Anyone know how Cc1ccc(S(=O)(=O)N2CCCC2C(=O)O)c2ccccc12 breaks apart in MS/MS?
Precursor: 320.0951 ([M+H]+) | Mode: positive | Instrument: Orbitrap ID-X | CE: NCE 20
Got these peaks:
70.065 24
157.065 4
159.080 5
169.076 13
205.032 46
274.089 100
320.095 3
